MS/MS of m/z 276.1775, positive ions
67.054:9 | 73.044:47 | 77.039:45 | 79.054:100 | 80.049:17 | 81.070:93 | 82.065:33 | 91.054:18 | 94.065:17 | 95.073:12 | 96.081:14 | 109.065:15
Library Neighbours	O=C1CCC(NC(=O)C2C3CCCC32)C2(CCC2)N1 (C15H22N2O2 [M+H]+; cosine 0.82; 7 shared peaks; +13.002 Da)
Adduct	[M+H]+
Neutral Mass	275.1697
Formula	C14H23F2NO2
Fragments	94.065 C6H8N+, 91.054 C7H7+, 82.065 C5H8N+, 81.070 C6H9+, 80.049 C5H6N+, 79.054 C6H7+, 77.039 C6H5+, 73.044 C4H6F+
Smiles	CCC(CC(F)F)CN1CCC2(CC1)CC2C(=O)O
Instrument	Bruker timsTOF Pro 2
Collision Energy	60 eV
Ccs	159.8
